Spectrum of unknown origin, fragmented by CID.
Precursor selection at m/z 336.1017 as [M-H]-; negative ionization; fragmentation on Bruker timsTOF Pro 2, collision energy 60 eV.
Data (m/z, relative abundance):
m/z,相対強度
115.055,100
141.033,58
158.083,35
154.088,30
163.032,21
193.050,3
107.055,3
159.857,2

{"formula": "C17H20ClNO4", "smiles": "OC(=O)CN(C(=O)C1CC1c1ccccc1Cl)C1CCOCC1"}
